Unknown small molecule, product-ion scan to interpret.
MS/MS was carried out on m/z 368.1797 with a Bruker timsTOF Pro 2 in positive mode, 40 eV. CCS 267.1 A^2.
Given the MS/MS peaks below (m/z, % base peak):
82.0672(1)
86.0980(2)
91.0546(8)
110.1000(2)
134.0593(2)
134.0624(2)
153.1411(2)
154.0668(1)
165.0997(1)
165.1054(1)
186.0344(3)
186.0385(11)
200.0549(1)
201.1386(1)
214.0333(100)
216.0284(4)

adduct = [M+H]+
formula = C21H25N3OS
groups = amide; tertiary amine; benzene ring; pyridine; pyrrolidine
smiles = CCN1CCC2CCC(C1)N2C(=O)c1ccc(Sc2ccccn2)cc1
